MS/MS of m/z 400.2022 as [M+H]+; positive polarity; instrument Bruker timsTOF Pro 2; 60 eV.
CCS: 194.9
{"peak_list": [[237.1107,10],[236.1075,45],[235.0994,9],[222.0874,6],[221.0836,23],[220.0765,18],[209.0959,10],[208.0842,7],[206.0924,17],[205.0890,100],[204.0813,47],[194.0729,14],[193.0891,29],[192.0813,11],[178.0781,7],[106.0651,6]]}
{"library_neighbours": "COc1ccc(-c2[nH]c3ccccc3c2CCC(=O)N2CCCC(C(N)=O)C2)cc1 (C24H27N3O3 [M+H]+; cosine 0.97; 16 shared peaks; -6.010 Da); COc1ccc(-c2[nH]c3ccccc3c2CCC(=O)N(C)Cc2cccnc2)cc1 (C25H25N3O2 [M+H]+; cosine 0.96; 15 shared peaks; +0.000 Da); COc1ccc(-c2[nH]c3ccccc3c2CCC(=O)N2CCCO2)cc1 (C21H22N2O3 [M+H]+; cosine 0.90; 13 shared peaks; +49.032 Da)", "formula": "C25H25N3O2", "precursor_ion": "C25H26N3O2+", "name": "3-[2-(4-methoxyphenyl)-1H-indol-3-yl]-N-[1-(pyridin-4-yl)ethyl]propanamide", "smiles": "COc1ccc(-c2[nH]c3ccccc3c2CCC(=O)NC(C)c2ccncc2)cc1"}
